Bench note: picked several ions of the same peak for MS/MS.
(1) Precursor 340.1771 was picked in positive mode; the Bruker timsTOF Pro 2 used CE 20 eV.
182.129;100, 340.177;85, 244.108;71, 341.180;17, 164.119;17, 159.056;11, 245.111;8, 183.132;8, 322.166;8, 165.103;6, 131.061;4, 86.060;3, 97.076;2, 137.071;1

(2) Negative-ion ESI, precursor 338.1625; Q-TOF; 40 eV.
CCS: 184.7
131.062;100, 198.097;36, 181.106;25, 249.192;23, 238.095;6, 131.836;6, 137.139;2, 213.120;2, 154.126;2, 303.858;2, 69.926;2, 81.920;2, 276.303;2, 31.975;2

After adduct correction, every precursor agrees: 339.1698 from 340.1771 as [M+H]+; 339.1698 from 338.1625 as [M-H]-.
Formula	C18H21N5O2
Fragments	from the [M-H]- precursor, 131.062 C8H7N2-
Smiles	Cc1nn(C)cc1C1OCCC1NC(=O)Cc1ccc2cn[nH]c2c1
